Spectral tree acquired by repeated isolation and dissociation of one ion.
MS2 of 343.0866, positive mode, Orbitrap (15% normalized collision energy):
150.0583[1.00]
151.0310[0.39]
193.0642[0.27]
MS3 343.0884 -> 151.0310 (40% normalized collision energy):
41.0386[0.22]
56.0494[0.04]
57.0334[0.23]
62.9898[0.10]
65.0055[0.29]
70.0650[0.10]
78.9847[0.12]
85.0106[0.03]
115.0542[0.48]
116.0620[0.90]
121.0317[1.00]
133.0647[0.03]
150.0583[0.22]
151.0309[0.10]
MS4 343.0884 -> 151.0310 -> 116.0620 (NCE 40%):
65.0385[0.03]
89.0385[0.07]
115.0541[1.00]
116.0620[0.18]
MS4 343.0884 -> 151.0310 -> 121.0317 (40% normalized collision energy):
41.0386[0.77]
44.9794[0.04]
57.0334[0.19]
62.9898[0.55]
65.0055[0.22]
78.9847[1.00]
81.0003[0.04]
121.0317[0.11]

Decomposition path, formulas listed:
C15H20ClN2O3S+ -(C6H12N2O3S)-> C9H8Cl+ -(Cl)-> C9H8+
{"adduct": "[M+H]+", "formula": "C15H19ClN2O3S", "smiles": "O=C(NC1CCc2c(Cl)cccc21)N1CCCS(=O)(=O)CC1"}
